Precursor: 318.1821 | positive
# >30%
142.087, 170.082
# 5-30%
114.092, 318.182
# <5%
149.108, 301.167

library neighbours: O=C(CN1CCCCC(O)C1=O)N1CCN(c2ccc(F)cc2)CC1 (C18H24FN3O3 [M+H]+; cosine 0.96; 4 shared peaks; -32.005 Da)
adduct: [M+H]+
neutral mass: 317.1739
formula: C17H23N3O3
precursor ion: C17H24N3O3+
groups: amide; lactam; alcohol; pyridine
smiles: O=C1C(O)CCCCN1CC(=O)N(Cc1ccncc1)C1CC1
instrument: Bruker timsTOF Pro 2
collision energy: 20 eV
ccs: 174.5
